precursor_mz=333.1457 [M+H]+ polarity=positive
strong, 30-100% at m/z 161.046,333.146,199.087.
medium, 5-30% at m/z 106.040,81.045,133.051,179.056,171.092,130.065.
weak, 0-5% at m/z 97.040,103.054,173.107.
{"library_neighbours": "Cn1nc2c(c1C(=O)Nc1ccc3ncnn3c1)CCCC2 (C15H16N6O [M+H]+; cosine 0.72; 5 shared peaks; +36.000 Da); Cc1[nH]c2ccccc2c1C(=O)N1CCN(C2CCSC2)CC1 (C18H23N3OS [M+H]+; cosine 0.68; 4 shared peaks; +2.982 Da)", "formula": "C18H16N6O", "smiles": "Cc1cc(C)n(-c2ccc(C(=O)Nc3cn4cccnc4n3)cc2)n1", "instrument": "Orbitrap ID-X", "collision_energy": "NCE 20/45/60 merged"}
